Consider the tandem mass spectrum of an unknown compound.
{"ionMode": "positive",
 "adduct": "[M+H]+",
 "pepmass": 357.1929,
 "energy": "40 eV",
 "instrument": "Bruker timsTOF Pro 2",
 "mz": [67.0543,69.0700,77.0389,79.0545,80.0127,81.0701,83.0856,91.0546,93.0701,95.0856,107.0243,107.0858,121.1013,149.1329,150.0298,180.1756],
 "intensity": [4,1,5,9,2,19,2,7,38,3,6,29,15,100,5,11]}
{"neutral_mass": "356.1848", "formula": "C19H24N4O3", "rdbe": "10", "groups": "amide, nitrile, pyrimidine", "smiles": "CN(CC12CC3CC(CC(C3)C1)C2)C(=O)Cn1c(=O)[nH]cc(C#N)c1=O"}
